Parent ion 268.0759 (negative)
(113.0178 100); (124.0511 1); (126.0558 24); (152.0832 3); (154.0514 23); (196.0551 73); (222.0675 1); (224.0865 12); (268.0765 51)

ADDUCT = [M-H]-
NEUTRAL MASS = 269.0834
FORMULA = C11H15N3O3S
FRAGMENTS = 196.0551 C8H10N3OS-; 126.0558 C6H8NO2-; 113.0178 C4H5N2S-
RDBE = 6
SMILES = Cc1csc(NC(=O)CN2CCCC2C(=O)O)n1
INSTRUMENT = Bruker timsTOF Pro 2
COLLISION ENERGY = 20 eV
CCS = 162.2
